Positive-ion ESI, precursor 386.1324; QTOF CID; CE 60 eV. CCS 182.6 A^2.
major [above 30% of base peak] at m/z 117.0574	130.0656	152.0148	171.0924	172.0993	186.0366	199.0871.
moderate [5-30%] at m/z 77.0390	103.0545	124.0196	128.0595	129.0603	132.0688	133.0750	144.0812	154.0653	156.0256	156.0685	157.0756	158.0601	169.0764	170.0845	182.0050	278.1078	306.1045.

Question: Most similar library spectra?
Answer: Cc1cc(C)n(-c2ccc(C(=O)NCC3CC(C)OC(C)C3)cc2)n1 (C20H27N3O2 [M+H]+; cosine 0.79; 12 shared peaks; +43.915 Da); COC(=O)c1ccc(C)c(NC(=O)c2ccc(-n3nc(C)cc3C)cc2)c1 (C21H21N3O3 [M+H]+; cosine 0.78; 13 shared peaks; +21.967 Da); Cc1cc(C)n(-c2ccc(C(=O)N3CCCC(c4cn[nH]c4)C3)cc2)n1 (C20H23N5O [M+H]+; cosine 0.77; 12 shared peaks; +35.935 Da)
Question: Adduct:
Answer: [M+H]+
Question: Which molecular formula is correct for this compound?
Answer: C20H17F2N3O3
Question: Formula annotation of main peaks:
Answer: 199.0871 C12H11N2O+, 186.0366 C8H6F2NO2+, 182.0050 C8H2F2NO2+, 172.0993 C11H12N2+, 157.0756 C10H9N2+, 156.0685 C10H8N2+, 156.0256 C7H4F2NO+, 77.0390 C6H5+
Question: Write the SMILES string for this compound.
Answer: COC(=O)c1cc(NC(=O)c2ccc(-n3nc(C)cc3C)cc2)c(F)cc1F
